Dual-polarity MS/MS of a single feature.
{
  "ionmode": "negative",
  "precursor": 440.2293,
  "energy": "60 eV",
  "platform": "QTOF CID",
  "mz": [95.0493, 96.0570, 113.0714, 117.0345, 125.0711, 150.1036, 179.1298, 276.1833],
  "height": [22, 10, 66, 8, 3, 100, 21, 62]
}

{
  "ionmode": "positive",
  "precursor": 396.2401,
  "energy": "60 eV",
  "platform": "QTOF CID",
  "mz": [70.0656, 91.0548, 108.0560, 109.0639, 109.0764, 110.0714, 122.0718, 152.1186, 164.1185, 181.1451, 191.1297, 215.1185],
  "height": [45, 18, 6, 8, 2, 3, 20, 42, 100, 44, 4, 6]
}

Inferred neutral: 395.2311 from 440.2293 as [M+HCOO]-; 395.2328 from 396.2401 as [M+H]+
Formula	C22H29N5O2
Fragments	from the [M+HCOO]- precursor, 276.1833 C14H22N5O-; 179.1298 C9H15N4-; 150.1036 C8H12N3-; 113.0714 C5H9N2O-; 95.0493 C6H7O-
Smiles	c1ccc(CC(=O)N2CCCC2C(=O)NCCc2nnc3n2CCCCC3)cc1
